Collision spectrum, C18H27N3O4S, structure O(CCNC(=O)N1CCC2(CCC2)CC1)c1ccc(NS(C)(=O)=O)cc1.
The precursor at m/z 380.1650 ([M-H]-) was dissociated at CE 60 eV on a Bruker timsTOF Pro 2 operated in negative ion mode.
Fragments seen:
63.9617:100 O2S-,78.0341:77 C5H4N-,78.9851:1000 CH3O2S-,106.0293:190 C6H4NO-,107.0368:63,169.9915:121 C6H4NO3S-,185.0153:351 C7H7NO3S-
